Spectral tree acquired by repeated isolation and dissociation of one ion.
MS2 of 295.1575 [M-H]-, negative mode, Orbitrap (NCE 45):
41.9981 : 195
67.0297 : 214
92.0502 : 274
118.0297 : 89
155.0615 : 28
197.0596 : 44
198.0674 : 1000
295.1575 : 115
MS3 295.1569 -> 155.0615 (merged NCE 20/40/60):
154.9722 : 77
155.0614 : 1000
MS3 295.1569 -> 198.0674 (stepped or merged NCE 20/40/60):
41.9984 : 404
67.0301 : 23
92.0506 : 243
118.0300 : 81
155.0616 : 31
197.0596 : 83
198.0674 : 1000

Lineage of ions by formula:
C17H19N4O- -(C7H12N2O)-> C10H7N2-
C17H19N4O- -(C6H11N)-> C11H8N3O-
- What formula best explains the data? C17H20N4O
- Structure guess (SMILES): C1CC2CCC1N2C(=O)Nc1cccc(Cn2ccnc2)c1
